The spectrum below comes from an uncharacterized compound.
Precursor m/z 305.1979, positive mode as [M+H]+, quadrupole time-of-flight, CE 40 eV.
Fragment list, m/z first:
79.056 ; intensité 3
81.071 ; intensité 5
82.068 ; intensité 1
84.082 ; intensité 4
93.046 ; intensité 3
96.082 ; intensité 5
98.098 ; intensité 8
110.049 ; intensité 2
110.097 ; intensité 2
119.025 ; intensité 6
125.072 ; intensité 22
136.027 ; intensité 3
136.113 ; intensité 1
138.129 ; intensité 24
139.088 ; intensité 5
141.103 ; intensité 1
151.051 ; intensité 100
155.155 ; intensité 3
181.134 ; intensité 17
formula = C16H24N4O2
smiles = COc1cc(NC(=O)NCC2CCCCN2C2CC2)ccn1
